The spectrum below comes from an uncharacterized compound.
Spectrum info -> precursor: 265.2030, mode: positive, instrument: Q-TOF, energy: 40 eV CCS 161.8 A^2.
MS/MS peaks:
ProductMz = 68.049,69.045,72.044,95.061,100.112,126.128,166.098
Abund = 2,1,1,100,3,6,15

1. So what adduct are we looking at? [M+H]+
2. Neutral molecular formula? C14H24N4O
3. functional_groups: amide, tertiary amine, piperidine, pyrazole
4. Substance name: N-[2-(3-methylpiperidin-1-yl)ethyl]-2-(1H-pyrazol-1-yl)propanamide
5. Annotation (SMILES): CC1CCCN(CCNC(=O)C(C)n2cccn2)C1
